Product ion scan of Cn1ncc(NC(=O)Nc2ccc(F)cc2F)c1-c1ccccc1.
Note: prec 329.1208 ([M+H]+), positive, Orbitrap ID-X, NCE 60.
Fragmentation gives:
above 30% of base peak: 200.082 / 118.065 / 106.065 / 145.076 / 185.059 | 5-30%: 130.065 / 155.061 / 117.057 / 69.045 / 157.076 / 132.045 / 97.040 / 132.068 / 131.060 / 130.047 / 128.050 / 104.050 / 110.040 / 159.055 / 116.050
